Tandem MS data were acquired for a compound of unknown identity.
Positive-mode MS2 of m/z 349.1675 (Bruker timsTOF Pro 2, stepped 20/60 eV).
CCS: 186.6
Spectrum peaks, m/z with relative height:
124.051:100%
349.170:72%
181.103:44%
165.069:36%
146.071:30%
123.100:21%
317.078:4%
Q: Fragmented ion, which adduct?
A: [M+H]+
Q: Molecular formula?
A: C17H24N4O2S
Q: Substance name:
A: (1-cyanopropan-2-yl)({[2-(1,6-dimethyl-1H-indol-3-yl)ethyl]sulfamoyl})methylamine
Q: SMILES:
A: Cc1ccc2c(CCNS(=O)(=O)N(C)C(C)CC#N)cn(C)c2c1
